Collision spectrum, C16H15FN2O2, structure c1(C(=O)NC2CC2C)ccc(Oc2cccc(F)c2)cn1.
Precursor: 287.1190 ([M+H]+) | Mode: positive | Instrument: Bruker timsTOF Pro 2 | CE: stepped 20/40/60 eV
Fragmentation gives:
abundant [over 30%] | 188.052 [C11H7FNO+]; 133.046; 216.047 [C12H7FNO2+]
less abundant [5 to 30%] | 140.050; 206.062; 269.109 [C16H14FN2O+]; 287.120 [C16H16FN2O2+]; 160.056 [C10H7FN+]
CCS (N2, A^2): 171.4
